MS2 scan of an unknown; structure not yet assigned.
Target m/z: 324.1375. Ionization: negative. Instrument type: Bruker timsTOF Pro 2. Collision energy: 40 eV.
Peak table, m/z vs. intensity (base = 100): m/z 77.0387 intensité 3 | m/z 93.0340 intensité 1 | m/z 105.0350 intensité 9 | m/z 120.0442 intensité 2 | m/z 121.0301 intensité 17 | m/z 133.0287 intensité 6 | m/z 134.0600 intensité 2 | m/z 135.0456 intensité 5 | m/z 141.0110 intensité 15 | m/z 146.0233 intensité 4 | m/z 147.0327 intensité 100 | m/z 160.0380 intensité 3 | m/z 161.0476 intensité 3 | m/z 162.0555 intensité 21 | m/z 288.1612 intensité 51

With [M-H]- as the ion type, we get M = 324.1375 + 1.0073 = 325.1448.
Entry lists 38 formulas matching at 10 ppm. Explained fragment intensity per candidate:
C17H24ClNO3 +0.9 ppm, 100%
C10H24ClN7OS -1.2 ppm, 94%
C12H25Cl2N5O +3.6 ppm, 86%
C15H21ClFN5 -6.7 ppm, 91%
Top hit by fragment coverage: C17H24ClNO3 [+0.9 ppm, RDBE 6]
Assigned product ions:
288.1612 C17H22NO3-, loss of hydrogen chloride (ClH)
162.0555 C9H8NO2-, loss of C8H15ClO
147.0327 C8H5NO2-, loss of C9H18ClO
141.0110 C7H6ClO-, loss of C10H17NO2
135.0456 C8H7O2-, loss of C9H16ClNO
133.0287 C8H5O2-, loss of C9H18ClNO
105.0350 C7H5O-, loss of C10H18ClNO2
Candidate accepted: CC(O)(CNC(=O)Cc1ccc(O)cc1Cl)C1CCCCC1, C17H24ClNO3.
